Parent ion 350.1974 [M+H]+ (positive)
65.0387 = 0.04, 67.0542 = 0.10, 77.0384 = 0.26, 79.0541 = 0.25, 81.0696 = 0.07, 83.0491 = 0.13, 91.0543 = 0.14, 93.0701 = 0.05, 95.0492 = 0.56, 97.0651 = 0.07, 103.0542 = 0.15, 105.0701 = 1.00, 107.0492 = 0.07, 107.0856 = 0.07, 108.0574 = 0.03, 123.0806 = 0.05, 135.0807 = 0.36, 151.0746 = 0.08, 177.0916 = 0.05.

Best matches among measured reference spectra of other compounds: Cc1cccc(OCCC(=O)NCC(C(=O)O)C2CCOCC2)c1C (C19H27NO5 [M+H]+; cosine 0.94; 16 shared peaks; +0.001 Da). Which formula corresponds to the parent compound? C19H27NO5. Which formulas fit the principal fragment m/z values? 135.0807 C9H11O+; 105.0701 C8H9+; 95.0492 C6H7O+. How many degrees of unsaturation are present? 7. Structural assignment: c1cc(C)cc(OCCC(=O)NCC(C(=O)O)C2CCOCC2)c1C. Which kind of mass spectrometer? Bruker timsTOF Pro 2. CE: 60 eV. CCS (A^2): 188.7.
